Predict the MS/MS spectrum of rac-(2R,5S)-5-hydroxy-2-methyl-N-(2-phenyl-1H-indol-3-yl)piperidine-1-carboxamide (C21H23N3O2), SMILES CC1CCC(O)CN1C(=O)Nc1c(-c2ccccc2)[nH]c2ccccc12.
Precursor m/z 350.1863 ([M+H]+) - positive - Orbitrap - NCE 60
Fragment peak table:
m/z	intensidad	asignación
98.0960	100	C6H12N+
81.0694	80	C6H9+
56.0492	39	C3H6N+
55.0540	39	C4H7+
116.1066	21	C6H14NO+
79.0538	20	C6H7+
74.0232	17
70.0648	11	C4H8N+
